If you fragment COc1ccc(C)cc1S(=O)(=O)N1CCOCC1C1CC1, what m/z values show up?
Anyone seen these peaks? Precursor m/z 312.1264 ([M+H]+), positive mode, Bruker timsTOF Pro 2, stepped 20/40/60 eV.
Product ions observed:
91.055 / 100 "C7H7+"
228.070 / 94 "C10H14NO3S+"
185.027 / 64 "C8H9O3S+"
93.070 / 23 "C7H9+"
77.039 / 23 "C6H5+"
137.060 / 12
256.065 / 7 "C11H14NO4S+"
109.065 / 6 "C7H9O+"
121.066 / 5 "C8H9O+"
312.127 / 4 "C15H22NO4S+"
110.097 / 4 "C7H12N+"
105.034 / 4 "C7H5O+"
127.100 / 3 "C7H13NO+"
106.042 / 3 "C7H6O+"
65.039 / 3 "C5H5+"
103.055 / 2 "C8H7+"
CCS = 164.8
